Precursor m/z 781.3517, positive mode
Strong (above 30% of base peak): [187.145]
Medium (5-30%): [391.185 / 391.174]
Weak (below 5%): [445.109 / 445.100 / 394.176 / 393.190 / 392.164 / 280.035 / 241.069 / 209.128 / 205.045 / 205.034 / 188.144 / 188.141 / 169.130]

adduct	[2M+H]+
formula	C19H26N4O3S
fragments	187.145 C9H19N2O2+
smiles	CCc1ccc2nc(NC(=O)N3CCC(C(=O)NCCCO)CC3)sc2c1
instrument	Bruker timsTOF Pro 2
collision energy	40 eV
ccs	277.4
